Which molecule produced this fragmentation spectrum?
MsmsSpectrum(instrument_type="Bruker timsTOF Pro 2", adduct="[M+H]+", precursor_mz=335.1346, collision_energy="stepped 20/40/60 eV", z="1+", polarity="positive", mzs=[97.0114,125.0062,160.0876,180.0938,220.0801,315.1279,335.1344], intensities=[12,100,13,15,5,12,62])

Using [M+H]+, the arithmetic 335.1346 - 1.0073 gives 334.1273 Da for M.
Neutral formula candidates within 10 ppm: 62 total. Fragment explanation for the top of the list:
C11H14F4N8 -1.3 ppm, 100%
C10H18F4N4O4 +2.7 ppm, 100%
C16H19FN4OS +2.9 ppm, 100%
C12H19FN4O6 -4.6 ppm, 100%
C16H19FN4OS or C11H14F4N8? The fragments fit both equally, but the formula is C16H19FN4OS (+2.9 ppm, RDBE 9).
Fragment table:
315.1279 C16H19N4OS+, loss of hydrogen fluoride (FH)
220.0801 C12H14NOS+, loss of C4H6FN3
180.0938 C9H11FN3+, loss of C7H9NOS
125.0062 C6H5OS+, loss of C10H15FN4
Here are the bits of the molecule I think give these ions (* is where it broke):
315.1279 *C1CC(CN(C)C(=O)c2cscc2C)N(c2cccnn2)C1
180.0938 *CC1CC(F)CN1c1cccnn1
125.0062 *C(=O)c1cscc1C
It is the C16H19FN4OS compound drawn as Cc1cscc1C(=O)N(C)CC1CC(F)CN1c1cccnn1.
